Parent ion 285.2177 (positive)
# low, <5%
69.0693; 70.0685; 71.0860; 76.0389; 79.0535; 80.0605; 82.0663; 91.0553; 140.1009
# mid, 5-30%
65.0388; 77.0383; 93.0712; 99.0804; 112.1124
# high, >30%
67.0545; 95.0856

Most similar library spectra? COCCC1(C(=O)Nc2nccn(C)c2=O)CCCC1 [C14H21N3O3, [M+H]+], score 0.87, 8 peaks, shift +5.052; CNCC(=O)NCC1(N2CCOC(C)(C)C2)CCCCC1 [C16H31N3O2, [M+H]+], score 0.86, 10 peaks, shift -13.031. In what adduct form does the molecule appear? [M+H]+. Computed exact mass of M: 284.2100. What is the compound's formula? C15H28N2O3. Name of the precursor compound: N-({[(1R,2R)-2-(hydroxymethyl)cyclohexyl]carbamoyl}methyl)-3,3-dimethylbutanamide. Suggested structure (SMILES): C1(CO)CCCCC1NC(=O)CNC(=O)CC(C)(C)C. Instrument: Bruker timsTOF Pro 2. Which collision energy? 60 eV. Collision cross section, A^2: 170.1.
